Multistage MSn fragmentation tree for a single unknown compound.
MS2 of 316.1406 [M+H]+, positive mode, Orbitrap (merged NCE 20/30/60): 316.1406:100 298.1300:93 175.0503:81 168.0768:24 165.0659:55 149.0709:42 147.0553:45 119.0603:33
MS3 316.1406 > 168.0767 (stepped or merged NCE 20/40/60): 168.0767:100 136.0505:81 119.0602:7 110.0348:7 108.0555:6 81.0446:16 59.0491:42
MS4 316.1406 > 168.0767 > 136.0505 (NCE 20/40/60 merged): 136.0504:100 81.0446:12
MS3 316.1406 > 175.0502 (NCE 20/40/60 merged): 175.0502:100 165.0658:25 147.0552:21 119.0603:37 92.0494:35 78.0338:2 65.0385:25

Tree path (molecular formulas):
C15H18N5O3+ -(C8H8N2O)-> C7H10N3O2+ -(CH4O)-> C6H6N3O+
C15H18N5O3+ -(C6H11N3O)-> C9H7N2O2+
Neutral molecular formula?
C15H17N5O3
Structural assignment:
COCCn1ccc(NC(=O)c2ccc3c(c2)[nH]c(=O)n3C)n1
